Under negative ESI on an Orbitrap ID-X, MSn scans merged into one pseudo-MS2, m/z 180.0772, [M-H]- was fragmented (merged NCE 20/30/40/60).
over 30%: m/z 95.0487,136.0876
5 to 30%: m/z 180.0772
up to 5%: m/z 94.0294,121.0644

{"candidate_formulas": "C8H11N3O2 (-3.6 ppm)", "formula": "C8H11N3O2", "precursor_ion": "C8H10N3O2-", "smiles": "Cc1nc2n(n1)CC(C(=O)O)CC2"}
